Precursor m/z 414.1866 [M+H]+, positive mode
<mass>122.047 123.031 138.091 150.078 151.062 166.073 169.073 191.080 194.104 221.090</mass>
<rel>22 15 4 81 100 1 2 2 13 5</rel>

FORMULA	C17H22F3N7O2
FRAGMENTS	221.090 C9H12F3N2O+; 151.062 C6H7N4O+; 123.031 C4H3N4O+; 122.047 C4H4N5+
GROUPS	amide, morpholine, pyrazole, trifluoromethyl
SMILES	c1(C)c(C2COCCN2C(=O)c2nc3n(n2)CCCN3)c(C)nn1CC(F)(F)F
INSTRUMENT	Bruker timsTOF Pro 2
COLLISION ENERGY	60 eV
CCS	186.3
